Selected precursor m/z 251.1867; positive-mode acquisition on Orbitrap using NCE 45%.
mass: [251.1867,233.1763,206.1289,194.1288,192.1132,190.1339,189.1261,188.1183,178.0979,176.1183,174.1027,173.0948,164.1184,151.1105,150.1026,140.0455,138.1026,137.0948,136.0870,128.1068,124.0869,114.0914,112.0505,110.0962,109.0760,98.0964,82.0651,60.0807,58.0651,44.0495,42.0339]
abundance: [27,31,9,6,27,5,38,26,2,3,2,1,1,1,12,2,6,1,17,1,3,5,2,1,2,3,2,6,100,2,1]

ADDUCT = [M+H]+
NEUTRAL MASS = 250.1794
NEUTRAL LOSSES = H2O (water) to 233.1763; C2H7N (dimethylamine or ethylamine) to 206.1289
DIAGNOSTIC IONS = 58.0651 = dimethyliminium
FORMULA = C13H22N4O
GROUPS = alcohol; tertiary amine; aniline nitrogen; pyrrolidine; pyrimidine
SMILES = CCc1cc(N2CCC(O)(CN(C)C)C2)ncn1
